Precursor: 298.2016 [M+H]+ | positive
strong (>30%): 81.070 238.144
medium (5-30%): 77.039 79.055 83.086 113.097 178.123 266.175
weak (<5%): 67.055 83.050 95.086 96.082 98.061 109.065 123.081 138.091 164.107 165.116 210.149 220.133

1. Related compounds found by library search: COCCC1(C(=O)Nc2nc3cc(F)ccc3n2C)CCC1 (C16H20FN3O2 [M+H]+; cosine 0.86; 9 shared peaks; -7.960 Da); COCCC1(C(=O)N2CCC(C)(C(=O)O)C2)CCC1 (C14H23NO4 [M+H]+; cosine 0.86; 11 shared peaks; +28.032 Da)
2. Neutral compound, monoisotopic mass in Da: 297.1940
3. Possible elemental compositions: C16H27NO4 (+1.1 ppm), C10H28N5O3P (+4.5 ppm), C9H24FN7O3 (+6.3 ppm); 12 CHNOPSFCl formulas within 10 ppm
4. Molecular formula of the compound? C16H27NO4
5. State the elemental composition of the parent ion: C16H28NO4+
6. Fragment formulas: 266.175 C15H24NO3+, 238.144 C13H20NO3+, 178.123 C11H16NO+, 81.070 C6H9+, 79.055 C6H7+
7. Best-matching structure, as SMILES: COCCC1(C(=O)N2CCCC(CCC(=O)O)C2)CCC1
8. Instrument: Bruker timsTOF Pro 2
9. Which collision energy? 40 eV
10. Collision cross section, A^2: 166.8
